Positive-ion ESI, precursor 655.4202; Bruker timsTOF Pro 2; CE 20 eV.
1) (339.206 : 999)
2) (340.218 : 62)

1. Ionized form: [2M+Na]+
2. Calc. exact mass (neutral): 316.2151
3. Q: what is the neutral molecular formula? C19H28N2O2
